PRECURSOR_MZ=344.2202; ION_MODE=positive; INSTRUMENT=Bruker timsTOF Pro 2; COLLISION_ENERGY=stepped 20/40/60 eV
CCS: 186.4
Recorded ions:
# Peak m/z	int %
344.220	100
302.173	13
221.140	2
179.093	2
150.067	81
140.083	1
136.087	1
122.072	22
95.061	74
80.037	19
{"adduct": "[M+H]+", "formula": "C17H25N7O", "groups": "amide; aniline nitrogen; piperidine", "smiles": "CC(C)n1cnnc1C1CCCN(C(=O)c2cnc(N(C)C)cn2)C1"}
